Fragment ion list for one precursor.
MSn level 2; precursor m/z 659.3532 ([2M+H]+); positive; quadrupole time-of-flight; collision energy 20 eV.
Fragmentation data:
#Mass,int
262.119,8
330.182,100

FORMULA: C18H23N3O3
SMILES: C1CCC(OC(CC)C(=O)Nc2cccc(-c3nnc(C)o3)c2)C1
NAME: 2-(cyclopentyloxy)-N-[3-(5-methyl-1,3,4-oxadiazol-2-yl)phenyl]butanamide
